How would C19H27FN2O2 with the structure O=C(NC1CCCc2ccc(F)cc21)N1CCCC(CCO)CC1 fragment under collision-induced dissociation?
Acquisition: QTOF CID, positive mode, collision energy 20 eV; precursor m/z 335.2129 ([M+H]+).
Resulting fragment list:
335.2131 : 100
187.1451 : 25
170.1187 : 18
152.1081 : 3
149.0772 : 12
144.1393 : 63
Collision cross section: 178.6
